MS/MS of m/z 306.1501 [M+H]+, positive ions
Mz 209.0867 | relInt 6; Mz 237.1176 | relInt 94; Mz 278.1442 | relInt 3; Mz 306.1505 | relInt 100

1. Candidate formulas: C13H19N7S (+1.8 ppm), C12H24ClN5S (-4.2 ppm), C10H23N7S2 (-9.2 ppm); 27 CHNOPSFCl formulas within 10 ppm
2. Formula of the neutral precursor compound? C13H19N7S
3. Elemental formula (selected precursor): C13H20N7S+
4. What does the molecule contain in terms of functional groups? thioether, pyrimidine
5. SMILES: c1cn(CCCNc2cc(N3CCSCC3)ncn2)nn1
6. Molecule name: 6-(thiomorpholin-4-yl)-N-[3-(1H-1,2,3-triazol-1-yl)propyl]pyrimidin-4-amine
7. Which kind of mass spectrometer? Bruker timsTOF Pro 2
8. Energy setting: 20 eV
9. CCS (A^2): 172.8
